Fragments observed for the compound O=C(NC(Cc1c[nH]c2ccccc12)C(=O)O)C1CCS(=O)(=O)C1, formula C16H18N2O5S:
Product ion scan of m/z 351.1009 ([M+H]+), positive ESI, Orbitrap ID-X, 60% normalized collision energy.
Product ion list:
170.0598 35 C11H8NO+
159.0914 79 C10H11N2+
158.0836 62 C10H10N2+
146.0597 17
142.0649 31 C10H8N+
132.0805 75 C9H10N+
130.0648 100 C9H8N+
129.0001 43 C5H5O2S+
118.0648 26 C8H8N+
115.0539 16 C9H7+
85.0103 31
55.0540 50 C4H7+
